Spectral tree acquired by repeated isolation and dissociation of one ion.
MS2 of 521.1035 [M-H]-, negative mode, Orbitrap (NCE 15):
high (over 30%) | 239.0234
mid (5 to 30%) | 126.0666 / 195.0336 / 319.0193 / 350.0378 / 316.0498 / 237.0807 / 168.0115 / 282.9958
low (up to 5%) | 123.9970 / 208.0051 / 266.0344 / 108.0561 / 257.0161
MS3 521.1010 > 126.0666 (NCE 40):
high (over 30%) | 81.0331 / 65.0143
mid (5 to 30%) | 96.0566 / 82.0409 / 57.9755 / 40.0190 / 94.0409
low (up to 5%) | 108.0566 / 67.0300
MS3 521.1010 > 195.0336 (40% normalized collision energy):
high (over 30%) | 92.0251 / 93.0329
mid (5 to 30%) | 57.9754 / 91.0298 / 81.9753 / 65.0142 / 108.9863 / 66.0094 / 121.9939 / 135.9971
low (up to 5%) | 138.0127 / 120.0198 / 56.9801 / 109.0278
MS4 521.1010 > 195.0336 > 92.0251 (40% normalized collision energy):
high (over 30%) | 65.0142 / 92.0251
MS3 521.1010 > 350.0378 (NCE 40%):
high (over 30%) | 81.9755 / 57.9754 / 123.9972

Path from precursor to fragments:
C19H21N8O6S2- -(C14H13N5O5S2)-> C5H8N3O-
C19H21N8O6S2- -(C6H9N3O3)-> C13H12N5O3S2-
Q: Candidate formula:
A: C19H22N8O6S2
Q: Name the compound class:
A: Organoheterocyclic compounds > Lactams > Beta lactams
Q: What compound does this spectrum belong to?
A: cefoselisum
Q: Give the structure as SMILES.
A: CON=C(C(=O)NC1C(=O)N2C(C(=O)O)=C(Cn3ccc(=N)n3CCO)CSC12)c1csc(N)n1
